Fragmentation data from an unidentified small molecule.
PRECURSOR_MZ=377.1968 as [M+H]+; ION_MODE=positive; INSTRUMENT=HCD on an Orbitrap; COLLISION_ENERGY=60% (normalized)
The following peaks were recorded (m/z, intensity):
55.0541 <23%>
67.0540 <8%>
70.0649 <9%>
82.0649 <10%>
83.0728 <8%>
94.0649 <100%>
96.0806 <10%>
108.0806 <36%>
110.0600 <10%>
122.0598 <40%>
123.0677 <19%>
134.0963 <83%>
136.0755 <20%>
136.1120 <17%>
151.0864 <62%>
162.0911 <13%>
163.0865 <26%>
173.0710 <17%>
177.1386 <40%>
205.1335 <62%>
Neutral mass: 376.1899. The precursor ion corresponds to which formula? C22H25N4O2+. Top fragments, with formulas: 205.1335 C12H17N2O+, 151.0864 C8H11N2O+, 94.0649 C6H8N+. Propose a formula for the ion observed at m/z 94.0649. C6H8N+. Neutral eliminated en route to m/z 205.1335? C10H8N2O. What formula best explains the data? C22H24N4O2. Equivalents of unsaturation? 13. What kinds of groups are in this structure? tertiary amine; benzene ring; pyridine; piperidine. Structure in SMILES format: C(c1ccn(C)c(=O)c1)N1CCC(n2nc(-c3ccccc3)ccc2=O)CC1.
